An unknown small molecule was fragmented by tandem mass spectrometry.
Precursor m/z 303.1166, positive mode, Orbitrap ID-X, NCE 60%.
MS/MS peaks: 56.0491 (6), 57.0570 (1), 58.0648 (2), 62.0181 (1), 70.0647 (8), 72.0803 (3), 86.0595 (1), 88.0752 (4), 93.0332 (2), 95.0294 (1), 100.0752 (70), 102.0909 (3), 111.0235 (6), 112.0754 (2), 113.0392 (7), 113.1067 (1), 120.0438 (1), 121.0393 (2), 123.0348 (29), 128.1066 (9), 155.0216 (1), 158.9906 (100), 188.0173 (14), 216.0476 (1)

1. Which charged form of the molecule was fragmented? [M+H]+
2. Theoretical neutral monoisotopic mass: 302.1100
3. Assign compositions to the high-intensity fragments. 188.0173 C7H7FNO2S+, 158.9906 C6H4FO2S+, 100.0752 C5H10NO+
4. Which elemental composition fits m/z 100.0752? C5H10NO+
5. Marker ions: 100.0752 = methylene-morpholinium
6. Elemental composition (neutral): C13H19FN2O3S
7. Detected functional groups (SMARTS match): tertiary amine; sulfonamide; benzene ring; morpholine; aryl fluoride
8. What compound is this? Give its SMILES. O=S(=O)(NCCCN1CCOCC1)c1ccccc1F
